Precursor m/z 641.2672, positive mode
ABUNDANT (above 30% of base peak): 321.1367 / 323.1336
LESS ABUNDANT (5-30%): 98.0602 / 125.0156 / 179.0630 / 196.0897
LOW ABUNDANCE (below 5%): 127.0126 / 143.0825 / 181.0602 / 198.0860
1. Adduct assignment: [2M+H]+
2. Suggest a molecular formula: C17H21ClN2O2
3. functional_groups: amide; lactam; benzene ring; aryl chloride
4. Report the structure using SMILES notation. O=C1CCCC(C(=O)NCC2(c3ccc(Cl)cc3)CCC2)N1
5. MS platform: Bruker timsTOF Pro 2
6. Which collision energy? 20/40/60 eV combined
7. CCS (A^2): 244.2
